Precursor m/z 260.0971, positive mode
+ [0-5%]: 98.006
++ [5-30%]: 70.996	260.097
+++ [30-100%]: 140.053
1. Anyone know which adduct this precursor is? [M+H]+
2. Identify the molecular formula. C12H13N5S
3. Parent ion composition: C12H14N5S+
4. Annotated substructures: nitrile, thiazole, pyrimidine
5. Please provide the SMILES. CC(C)c1nc(CNc2ncncc2C#N)cs1
6. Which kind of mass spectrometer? Bruker timsTOF Pro 2
7. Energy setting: 20/40/60 eV combined
